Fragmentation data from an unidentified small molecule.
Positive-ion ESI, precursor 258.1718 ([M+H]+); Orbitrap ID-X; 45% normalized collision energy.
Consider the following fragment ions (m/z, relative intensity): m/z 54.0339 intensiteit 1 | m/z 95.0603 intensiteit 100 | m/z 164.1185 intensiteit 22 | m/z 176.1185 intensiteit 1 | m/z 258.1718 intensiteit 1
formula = C14H19N5
groups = pyrazole, pyrimidine
smiles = c1c(CNc2nc(C)nc3c2CCCC3)cnn1C
